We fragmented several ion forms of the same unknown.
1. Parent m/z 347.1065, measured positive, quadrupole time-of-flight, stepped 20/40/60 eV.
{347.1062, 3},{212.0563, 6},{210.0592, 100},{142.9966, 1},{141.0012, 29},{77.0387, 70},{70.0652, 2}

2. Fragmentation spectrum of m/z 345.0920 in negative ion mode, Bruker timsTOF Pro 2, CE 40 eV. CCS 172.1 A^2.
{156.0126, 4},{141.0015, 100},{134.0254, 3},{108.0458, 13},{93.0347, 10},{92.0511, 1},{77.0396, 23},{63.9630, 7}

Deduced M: 346.0992 from 347.1065 as [M+H]+; 346.0993 from 345.0920 as [M-H]-.
Formula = C17H18N2O4S
Fragments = from the [M+H]+ precursor, 210.0592 C10H12NO2S+; 141.0012 C6H5O2S+; 77.0387 C6H5+
Smiles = O=C(Nc1ccccc1O)C1CCCN1S(=O)(=O)c1ccccc1
